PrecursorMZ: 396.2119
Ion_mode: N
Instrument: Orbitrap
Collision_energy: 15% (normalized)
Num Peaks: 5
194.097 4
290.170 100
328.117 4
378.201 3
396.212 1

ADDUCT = [M-H]-
NEUTRAL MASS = 397.2188
CANDIDATE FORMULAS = C23H31N3OS (+1.0 ppm), C15H27N9O4 (+1.5 ppm), C13H29F2N9OS (+2.0 ppm); 28 CHNOPSFCl formulas within 5 ppm
FORMULA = C23H31N3OS
FRAGMENTS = 290.170 C16H24N3S-; 194.097 C14H12N-
SMILES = CN(C)C1CCCCC1NC(=S)NC(c1ccccc1)C(O)c1ccccc1
